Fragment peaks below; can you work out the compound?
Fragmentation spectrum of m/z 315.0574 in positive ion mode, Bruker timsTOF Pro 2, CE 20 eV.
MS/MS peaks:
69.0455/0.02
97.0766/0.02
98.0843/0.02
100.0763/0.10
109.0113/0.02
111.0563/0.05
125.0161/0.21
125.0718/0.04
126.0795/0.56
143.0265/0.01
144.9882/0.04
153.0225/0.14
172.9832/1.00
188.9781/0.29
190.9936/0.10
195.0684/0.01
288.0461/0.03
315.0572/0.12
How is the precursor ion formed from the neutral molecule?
[M+H]+
Assigned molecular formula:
C13H15ClN2O3S
Top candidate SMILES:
CCc1onc(C)c1NS(=O)(=O)c1cc(C)ccc1Cl
